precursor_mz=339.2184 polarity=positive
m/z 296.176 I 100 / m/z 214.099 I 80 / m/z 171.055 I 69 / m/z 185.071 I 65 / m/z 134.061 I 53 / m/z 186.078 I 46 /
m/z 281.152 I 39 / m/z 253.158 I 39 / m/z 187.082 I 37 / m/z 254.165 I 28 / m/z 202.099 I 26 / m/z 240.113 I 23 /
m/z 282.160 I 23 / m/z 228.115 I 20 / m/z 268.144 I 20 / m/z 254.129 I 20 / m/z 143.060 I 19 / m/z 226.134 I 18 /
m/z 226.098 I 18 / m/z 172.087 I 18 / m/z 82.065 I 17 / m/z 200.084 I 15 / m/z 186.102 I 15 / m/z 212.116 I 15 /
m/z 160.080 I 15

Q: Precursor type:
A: [M+H]+
Q: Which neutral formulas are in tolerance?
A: C20H26N4O (+1.4 ppm), C17H27FN4O2 (-2.0 ppm), C19H31ClN2O (-4.0 ppm), C17H30N4OS (-8.6 ppm), C17H36ClO2P (-8.9 ppm); 26 CHNOPSFCl formulas within 10 ppm
Q: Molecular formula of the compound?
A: C20H26N4O
Q: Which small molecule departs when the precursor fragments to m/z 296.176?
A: C2H5N
Q: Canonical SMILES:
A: COc1ccc(-c2nccc(N3CCC(C4CCNC4)CC3)n2)cc1
Q: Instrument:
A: Bruker timsTOF Pro 2
Q: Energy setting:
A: 60 eV
Q: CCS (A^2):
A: 190.6
